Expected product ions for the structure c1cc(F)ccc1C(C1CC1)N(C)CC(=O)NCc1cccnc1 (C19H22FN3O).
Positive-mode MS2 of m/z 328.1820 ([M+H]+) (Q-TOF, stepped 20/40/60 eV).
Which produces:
| m/z | rel. int. |
|---|---|
| 328.182 | 171 |
| 149.077 | 999 |
| 147.061 | 62 |
| 134.053 | 115 |
| 133.045 | 39 |
| 129.070 | 90 |
| 128.062 | 40 |
| 127.055 | 25 |
| 121.045 | 28 |
| 109.045 | 756 |
| 83.029 | 35 |
CCS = 178.8
